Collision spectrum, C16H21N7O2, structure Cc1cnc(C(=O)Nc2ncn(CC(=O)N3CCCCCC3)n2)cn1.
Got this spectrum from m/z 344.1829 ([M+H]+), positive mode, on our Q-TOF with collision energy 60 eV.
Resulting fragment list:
147.067 34 C7H7N4+
121.040 23 C6H5N2O+
112.112 100 C7H14N+
98.097 417 C6H12N+
93.045 999 C5H5N2+
91.055 38
81.070 41 C6H9+
79.055 29 C6H7+
70.065 23 C4H8N+
66.034 226 C4H4N+
